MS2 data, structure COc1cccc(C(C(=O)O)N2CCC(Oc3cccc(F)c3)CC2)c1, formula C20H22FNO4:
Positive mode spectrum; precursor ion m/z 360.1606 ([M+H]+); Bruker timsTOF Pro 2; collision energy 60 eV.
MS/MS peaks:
mz:202.123 intensity:5 label:C13H16NO+
mz:165.055 intensity:3 label:C9H9O3+
mz:137.060 intensity:9 label:C8H9O2+
mz:133.029 intensity:4 label:C8H5O2+
mz:123.044 intensity:5 label:C7H7O2+
mz:109.065 intensity:100 label:C7H9O+
mz:107.049 intensity:5 label:C7H7O+
mz:105.034 intensity:3 label:C7H5O+
mz:94.042 intensity:59 label:C6H6O+
mz:91.055 intensity:4 label:C7H7+
mz:84.081 intensity:5 label:C5H10N+
mz:82.066 intensity:3 label:C5H8N+
mz:81.070 intensity:4 label:C6H9+
mz:79.055 intensity:8
mz:77.039 intensity:36 label:C6H5+
